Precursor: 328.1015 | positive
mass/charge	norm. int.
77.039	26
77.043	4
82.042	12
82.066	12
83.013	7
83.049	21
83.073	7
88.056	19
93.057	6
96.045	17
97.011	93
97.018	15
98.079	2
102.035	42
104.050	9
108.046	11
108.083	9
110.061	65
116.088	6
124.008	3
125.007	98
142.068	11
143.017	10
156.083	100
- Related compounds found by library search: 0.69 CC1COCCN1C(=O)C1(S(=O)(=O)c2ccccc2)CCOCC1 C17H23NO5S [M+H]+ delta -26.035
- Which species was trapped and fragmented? [M+H]+
- State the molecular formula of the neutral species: C15H18FNO4S
- In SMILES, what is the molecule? O=C(N1CC(F)C1)C1(S(=O)(=O)c2ccccc2)CCOCC1
- Molecule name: 1-[4-(benzenesulfonyl)oxane-4-carbonyl]-3-fluoroazetidine
- MS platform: Bruker timsTOF Pro 2
- Energy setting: 60 eV
- Collision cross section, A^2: 164.6
